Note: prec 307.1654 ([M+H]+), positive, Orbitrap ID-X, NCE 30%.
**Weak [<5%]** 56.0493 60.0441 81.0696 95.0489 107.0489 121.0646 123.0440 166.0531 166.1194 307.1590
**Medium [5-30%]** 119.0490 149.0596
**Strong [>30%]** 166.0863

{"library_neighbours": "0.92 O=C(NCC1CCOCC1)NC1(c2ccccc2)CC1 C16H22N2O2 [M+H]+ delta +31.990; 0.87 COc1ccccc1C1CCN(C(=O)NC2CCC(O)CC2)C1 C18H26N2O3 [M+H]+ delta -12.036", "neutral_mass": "306.1580", "formula": "C16H22N2O4", "rdbe": "7", "smiles": "O=C(NCC1COc2ccccc2O1)NC1CCC(O)CC1"}
